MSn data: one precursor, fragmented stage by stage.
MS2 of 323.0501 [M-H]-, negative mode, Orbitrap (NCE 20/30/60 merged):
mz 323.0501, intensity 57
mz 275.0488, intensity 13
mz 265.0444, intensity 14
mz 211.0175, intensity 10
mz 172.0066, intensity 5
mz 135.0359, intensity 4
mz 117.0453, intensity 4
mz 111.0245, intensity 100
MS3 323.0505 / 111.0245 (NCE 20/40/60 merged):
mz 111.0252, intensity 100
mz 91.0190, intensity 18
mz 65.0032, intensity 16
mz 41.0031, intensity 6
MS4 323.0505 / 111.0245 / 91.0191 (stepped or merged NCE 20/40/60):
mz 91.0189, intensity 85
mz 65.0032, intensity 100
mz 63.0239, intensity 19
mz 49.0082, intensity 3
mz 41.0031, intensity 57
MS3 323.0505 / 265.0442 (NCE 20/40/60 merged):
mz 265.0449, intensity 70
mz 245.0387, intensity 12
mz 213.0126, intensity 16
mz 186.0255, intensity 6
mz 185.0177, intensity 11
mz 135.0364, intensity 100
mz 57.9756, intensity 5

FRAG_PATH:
C14H12FN2O4S-, minus C2H2O2 gives C12H10FN2O2S-
formula: C14H13FN2O4S
name: methyl 2-{[(2-fluorophenoxy)acetyl]amino}-4-methyl-1,3-thiazole-5-carboxylate
smiles: COC(=O)c1sc(NC(=O)COc2ccccc2F)nc1C
